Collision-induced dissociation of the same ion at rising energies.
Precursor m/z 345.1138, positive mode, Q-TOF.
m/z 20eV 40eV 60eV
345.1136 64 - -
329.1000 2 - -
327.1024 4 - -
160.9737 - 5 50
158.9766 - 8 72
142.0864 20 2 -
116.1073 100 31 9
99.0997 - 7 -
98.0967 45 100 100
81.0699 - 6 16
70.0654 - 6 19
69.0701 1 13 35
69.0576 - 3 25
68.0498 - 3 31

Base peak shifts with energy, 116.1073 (C6H14NO+) first, then 98.0967 (C6H12N+) at the top of the ramp.
Adduct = [M+H]+
Fragments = 158.9766 C7H5Cl2+, 142.0864 C7H12NO2+, 116.1073 C6H14NO+, 98.0967 C6H12N+, 81.0699 C6H9+, 70.0654 C4H8N+, 69.0701 C5H9+, 69.0576 C4H7N+
Formula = C16H22Cl2N2O2
Smiles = CC(O)C1CCN(C(=O)NCCCc2ccc(Cl)cc2Cl)C1
